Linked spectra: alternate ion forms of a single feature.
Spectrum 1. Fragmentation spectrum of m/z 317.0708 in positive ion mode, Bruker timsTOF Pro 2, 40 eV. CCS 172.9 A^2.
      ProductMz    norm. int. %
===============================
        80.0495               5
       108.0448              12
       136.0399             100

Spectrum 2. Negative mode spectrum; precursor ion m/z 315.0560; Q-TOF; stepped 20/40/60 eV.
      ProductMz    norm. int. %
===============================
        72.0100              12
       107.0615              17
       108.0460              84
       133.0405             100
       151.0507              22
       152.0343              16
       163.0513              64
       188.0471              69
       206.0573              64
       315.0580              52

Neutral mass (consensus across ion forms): 316.0635 from 317.0708 as [M+H]+, 316.0633 from 315.0560 as [M-H]-
- Chemical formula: C14H12N4O3S
- Key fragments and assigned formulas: from the [M-H]- precursor, 163.0513 C8H7N2O2-, 151.0507 C7H7N2O2-, 133.0405 C7H5N2O-, 108.0460 C6H6NO-, 107.0615 C6H7N2-
- 2D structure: c1(-c2ccsc2)noc(CNC(=O)c2ccc(C)[nH]c2=O)n1
- What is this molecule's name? 6-methyl-2-oxo-N-{[3-(thiophen-3-yl)-1,2,4-oxadiazol-5-yl]methyl}-1,2-dihydropyridine-3-carboxamide
